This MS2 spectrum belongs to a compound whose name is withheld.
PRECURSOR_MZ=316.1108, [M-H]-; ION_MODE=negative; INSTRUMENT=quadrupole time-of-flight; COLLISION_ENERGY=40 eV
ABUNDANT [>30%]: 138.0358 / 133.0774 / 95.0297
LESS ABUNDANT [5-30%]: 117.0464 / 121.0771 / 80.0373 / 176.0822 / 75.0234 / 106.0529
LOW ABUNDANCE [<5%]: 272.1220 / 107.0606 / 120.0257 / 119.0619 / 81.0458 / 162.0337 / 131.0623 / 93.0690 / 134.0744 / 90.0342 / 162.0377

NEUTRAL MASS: 317.1176
PRECURSOR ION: C16H15FN3O3-
FRAGMENTS: 138.0358 C7H5FNO-, 133.0774 C8H9N2-, 95.0297 C6H4F-
FORMULA: C16H16FN3O3
RDBE: 10
GROUPS: carboxylic acid, amide, benzene ring, piperidine, pyrazole, aryl fluoride
SMILES: N1(C(=O)c2cccc(F)c2)CCCCC1c1[nH]ncc1C(=O)O
NAME: 5-[1-(3-fluorobenzoyl)piperidin-2-yl]-1H-pyrazole-4-carboxylic acid
